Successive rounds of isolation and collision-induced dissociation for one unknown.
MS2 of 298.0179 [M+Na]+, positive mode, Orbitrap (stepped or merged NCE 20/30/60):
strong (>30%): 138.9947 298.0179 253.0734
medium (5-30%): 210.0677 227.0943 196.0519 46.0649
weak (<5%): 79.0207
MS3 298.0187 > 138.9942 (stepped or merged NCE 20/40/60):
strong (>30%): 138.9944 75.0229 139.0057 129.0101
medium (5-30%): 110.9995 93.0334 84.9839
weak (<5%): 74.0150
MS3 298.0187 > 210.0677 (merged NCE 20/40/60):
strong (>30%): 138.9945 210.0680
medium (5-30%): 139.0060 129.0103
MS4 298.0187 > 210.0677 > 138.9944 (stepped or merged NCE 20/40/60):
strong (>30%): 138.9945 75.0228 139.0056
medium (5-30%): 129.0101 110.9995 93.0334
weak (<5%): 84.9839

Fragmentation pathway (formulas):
C10H13NNaO4S2+ -(C8H8NaS)-> C2H5NO4S+
1. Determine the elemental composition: C10H13NO4S2
2. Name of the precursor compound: 1-[(5-methylthiophen-2-yl)sulfonyl]pyrrolidine-2-carboxylic acid
3. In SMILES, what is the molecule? Cc1ccc(S(=O)(=O)N2CCCC2C(=O)O)s1
